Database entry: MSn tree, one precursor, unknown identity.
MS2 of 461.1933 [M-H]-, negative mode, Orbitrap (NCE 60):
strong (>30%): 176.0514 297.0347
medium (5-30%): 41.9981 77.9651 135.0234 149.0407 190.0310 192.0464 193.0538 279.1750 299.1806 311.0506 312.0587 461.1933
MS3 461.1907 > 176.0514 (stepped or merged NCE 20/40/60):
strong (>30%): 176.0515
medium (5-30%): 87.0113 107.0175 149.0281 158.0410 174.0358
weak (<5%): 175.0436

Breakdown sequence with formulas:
C24H30FN2O4S- -(C14H23NO3S)-> C10H7FNO-
1. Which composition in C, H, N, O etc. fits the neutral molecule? C24H31FN2O4S
2. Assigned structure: O=C(NS(=O)(=O)N1CCC1)c1cc(C2CC2)c(OCC23CC4CC(CC(C4)C2)C3)cc1F
